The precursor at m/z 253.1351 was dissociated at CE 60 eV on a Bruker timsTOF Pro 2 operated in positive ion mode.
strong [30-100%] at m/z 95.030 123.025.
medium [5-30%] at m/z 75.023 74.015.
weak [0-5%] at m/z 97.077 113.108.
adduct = [M+H]+
formula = C13H17FN2O2
smiles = CC(C)C(=O)NCCNC(=O)c1ccc(F)cc1
name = N-{2-[(4-fluorophenyl)formamido]ethyl}-2-methylpropanamide
